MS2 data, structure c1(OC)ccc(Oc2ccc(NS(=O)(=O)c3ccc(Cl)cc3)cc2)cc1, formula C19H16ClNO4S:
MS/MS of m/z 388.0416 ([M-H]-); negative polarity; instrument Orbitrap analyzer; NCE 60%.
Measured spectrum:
strong (>30%): 264.9959 174.9617 122.0241 316.0193
medium (5-30%): 344.0143 373.0172 96.0085 200.0263
